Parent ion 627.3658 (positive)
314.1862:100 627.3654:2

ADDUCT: [2M+H]+
NEUTRAL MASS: 313.1790
FORMULA: C18H23N3O2
INSTRUMENT: Bruker timsTOF Pro 2
COLLISION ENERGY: 20 eV
CCS: 259.9
